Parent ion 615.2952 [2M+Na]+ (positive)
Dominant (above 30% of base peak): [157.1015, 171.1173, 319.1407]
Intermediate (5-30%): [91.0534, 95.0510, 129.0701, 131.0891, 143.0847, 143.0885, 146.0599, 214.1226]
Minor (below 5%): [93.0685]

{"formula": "C18H20N2O2", "fragments": "214.1226 C14H16NO+, 171.1173 C13H15+, 157.1015 C12H13+, 146.0599 C9H8NO+, 143.0847 C11H11+, 129.0701 C10H9+, 95.0510 C6H7O+, 91.0534 C7H7+", "diagnostic_ions": "91.0534 = benzyl/tropylium", "smiles": "Cc1cc(C(=O)N2CC(c3ccccc3)C3CCCC32)no1", "instrument": "Bruker timsTOF Pro 2", "collision_energy": "60 eV", "ccs": "261.6"}
